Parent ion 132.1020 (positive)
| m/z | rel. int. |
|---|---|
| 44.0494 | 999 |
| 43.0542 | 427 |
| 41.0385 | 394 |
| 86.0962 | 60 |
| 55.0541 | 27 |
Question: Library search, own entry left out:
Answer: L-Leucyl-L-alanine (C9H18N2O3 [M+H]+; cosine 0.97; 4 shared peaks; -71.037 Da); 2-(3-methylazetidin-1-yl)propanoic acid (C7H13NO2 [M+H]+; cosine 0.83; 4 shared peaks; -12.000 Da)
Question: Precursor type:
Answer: [M+H]+
Question: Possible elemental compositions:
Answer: C6H13NO2 (+0.7 ppm)
Question: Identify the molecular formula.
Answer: C6H13NO2
Question: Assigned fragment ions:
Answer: 86.0962 C5H12N+, 44.0494 C2H6N+, 43.0542 C3H7+, 41.0385 C3H5+
Question: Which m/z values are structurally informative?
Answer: 86.0962 = leucine/isoleucine immonium
Question: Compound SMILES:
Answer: CC(C)CC(N)C(=O)O
Question: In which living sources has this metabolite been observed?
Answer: Caenorhabditis elegans, Homo sapiens, Saccharomyces cerevisiae, Punica granatum and 15 more
Question: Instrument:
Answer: Orbitrap ID-X
Question: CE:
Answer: 60% (normalized)
